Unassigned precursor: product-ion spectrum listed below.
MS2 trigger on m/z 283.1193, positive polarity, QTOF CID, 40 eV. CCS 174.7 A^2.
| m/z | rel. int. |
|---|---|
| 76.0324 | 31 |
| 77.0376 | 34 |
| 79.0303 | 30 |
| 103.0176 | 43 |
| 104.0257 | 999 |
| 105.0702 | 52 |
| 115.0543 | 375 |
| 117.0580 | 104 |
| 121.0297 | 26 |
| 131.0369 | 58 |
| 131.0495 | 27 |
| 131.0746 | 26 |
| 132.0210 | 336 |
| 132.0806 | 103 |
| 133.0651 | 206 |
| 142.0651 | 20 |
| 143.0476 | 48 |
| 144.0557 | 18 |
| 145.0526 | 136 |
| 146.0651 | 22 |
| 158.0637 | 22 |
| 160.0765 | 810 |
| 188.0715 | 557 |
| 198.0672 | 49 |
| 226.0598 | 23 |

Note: [M+H]+ assumed; M = 283.1193 - 1.0073 = 282.1120 Da.
Of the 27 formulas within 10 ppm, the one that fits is C15H14N4O2 (+1.2 ppm, RDBE 11).
Peak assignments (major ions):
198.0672 C11H8N3O+, loss of C4H7NO
188.0715 C11H10NO2+, loss of C4H5N3
160.0765 C10H10NO+, loss of C5H5N3O
132.0806 C9H10N+, loss of C6H5N3O2
117.0580 C8H7N+, loss of C7H8N3O2
104.0257 C5H2N3+, loss of C10H13NO2
103.0176 C7H3O+, loss of C8H12N4O
77.0376 C6H5+, loss of C9H10N4O2; phenyl
76.0324 C6H4+, loss of C9H11N4O2
Annotated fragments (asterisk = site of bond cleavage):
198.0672 *c1ccc(C(=O)Nc2cnccn2)cc1
188.0715 *C(=O)c1ccc(C(=O)NC2CC2)cc1
160.0765 *c1ccc(C(=O)NC2CC2)cc1
77.0376 *c1ccc(*)cc1
The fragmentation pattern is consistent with O=C(Nc1cnccn1)c1ccc(C(=O)NC2CC2)cc1, formula C15H14N4O2.
